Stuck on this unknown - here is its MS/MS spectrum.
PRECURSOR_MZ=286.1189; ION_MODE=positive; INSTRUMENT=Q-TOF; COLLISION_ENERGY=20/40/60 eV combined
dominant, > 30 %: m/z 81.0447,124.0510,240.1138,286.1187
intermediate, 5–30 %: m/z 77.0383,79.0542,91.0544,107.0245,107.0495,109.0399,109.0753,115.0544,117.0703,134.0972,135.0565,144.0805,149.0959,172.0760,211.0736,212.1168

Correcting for [M+H]+, the parent compound comes out at 286.1189 - 1.0073 = 285.1116 Da.
Within 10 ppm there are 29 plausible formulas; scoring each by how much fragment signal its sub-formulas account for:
C15H15N3O3 +1.0 ppm, 99%
C12H16FN3O4 -3.0 ppm, 92%
C9H16N7O2P +4.6 ppm, 99%
C8H12FN9O2 +6.4 ppm, 98%
C13H14F3N3O +9.6 ppm, 76%
Fragment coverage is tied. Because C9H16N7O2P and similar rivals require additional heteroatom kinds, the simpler C15H15N3O3 is chosen (+1.0 ppm; RDBE 10).
Going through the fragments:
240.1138 C14H14N3O+, loss of formic acid (or H2O + CO) (CH2O2)
172.0760 C11H10NO+, loss of C4H6N2O2
124.0510 C5H6N3O+, loss of C10H10O2
107.0495 C7H7O+, loss of C8H9N3O2
81.0447 C4H5N2+, loss of C11H11NO3
The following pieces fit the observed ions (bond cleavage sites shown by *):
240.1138 *C(CC)(NC(=O)c1ccnnc1)c1ccccc1
124.0510 *NC(=O)c1ccnnc1
81.0447 *c1ccnnc1
Hence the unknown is CCC(NC(=O)c1ccnnc1)(C(=O)O)c1ccccc1, corresponding to C15H15N3O3.
